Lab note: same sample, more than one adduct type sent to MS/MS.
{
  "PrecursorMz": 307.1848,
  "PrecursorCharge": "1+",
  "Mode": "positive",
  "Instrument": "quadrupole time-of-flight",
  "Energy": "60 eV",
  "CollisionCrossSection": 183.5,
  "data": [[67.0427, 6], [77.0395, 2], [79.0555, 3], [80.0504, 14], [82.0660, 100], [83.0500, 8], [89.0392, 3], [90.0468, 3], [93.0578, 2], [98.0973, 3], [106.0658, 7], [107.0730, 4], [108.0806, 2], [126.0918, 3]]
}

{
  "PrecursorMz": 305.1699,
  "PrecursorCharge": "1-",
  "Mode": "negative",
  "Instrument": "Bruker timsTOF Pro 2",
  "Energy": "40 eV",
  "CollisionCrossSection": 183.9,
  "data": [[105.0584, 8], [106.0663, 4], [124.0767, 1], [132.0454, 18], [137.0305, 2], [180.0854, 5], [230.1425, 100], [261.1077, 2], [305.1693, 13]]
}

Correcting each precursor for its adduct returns 306.1775 from 307.1848 as [M+H]+, 306.1772 from 305.1699 as [M-H]-.
formula	C17H26N2OS
fragments	from the [M+H]+ precursor, 106.0658 C7H8N+, 83.0500 C5H7O+, 82.0660 C5H8N+, 80.0504 C5H6N+, 67.0427 C4H5N+
smiles	CC(C)SCc1cccc(NC(=O)CC2CCNCC2)c1
